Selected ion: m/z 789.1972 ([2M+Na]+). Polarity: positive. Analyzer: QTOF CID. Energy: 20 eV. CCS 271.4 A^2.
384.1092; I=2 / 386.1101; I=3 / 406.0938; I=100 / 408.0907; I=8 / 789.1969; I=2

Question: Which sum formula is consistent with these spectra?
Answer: C20H18ClN3O3
Question: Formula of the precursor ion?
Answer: C40H36Cl2N6NaO6+
